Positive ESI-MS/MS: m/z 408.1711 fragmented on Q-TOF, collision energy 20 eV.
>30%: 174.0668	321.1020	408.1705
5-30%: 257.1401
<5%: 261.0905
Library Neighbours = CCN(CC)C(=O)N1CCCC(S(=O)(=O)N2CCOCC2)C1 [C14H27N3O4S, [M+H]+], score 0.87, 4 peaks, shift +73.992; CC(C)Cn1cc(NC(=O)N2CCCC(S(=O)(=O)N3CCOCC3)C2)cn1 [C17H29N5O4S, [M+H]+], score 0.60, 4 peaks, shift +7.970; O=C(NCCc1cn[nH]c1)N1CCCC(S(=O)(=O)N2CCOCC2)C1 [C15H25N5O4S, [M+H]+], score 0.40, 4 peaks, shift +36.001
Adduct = [M+H]+
Formula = C18H25N5O4S
Precursor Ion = C18H26N5O4S+
Smiles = Cn1ncc(C(=O)N2CCCC(S(=O)(=O)N3CCOCC3)C2)c1-n1cccc1
